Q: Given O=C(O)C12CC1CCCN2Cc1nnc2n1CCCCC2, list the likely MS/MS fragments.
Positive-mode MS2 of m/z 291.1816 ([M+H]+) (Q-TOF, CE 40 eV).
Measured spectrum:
mz,intensity
67.055,4
82.066,3
83.049,5
96.056,7
96.082,7
108.082,35
110.097,33
111.045,4
126.092,40
138.103,67
150.103,14
154.087,100
